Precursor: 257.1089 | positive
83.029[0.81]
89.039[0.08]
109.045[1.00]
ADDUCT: [M+H]+
CANDIDATE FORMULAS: C15H13FN2O (+1.7 ppm), C12H14F2N2O2 (-2.8 ppm), C10H13F5N2 (+6.8 ppm), C15H16N2S (-7.0 ppm), C11H22Cl2O2 (+7.6 ppm); 20 CHNOPSFCl formulas within 10 ppm
FORMULA: C15H13FN2O
SMILES: c1c(C)c(C#N)c(=O)n(Cc2cccc(F)c2)c1C
INSTRUMENT: Bruker timsTOF Pro 2
COLLISION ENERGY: 60 eV
CCS: 157.0
